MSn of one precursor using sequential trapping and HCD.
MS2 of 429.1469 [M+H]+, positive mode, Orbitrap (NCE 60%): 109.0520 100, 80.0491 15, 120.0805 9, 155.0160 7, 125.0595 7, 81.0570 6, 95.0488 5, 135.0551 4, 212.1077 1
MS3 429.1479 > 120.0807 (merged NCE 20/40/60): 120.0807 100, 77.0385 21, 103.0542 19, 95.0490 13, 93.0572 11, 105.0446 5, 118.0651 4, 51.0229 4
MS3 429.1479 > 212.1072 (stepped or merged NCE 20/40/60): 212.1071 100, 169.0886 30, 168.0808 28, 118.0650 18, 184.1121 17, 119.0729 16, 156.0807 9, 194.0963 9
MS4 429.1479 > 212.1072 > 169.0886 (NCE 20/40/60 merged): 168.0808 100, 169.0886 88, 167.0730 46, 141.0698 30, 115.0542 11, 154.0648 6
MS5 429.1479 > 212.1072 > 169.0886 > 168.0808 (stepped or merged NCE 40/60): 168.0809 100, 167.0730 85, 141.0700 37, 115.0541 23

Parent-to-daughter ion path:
C22H25N2O5S+ -(C14H15NO5S)-> C8H10N+
C22H25N2O5S+ -(C8H11NO4S)-> C14H14NO+ -(C2H3O)-> C12H11N+ -(H)-> C12H10N+
FORMULA: C22H24N2O5S
SMILES: COc1ccc(OC)c(S(=O)(=O)NCC(c2ccco2)N2CCc3ccccc32)c1
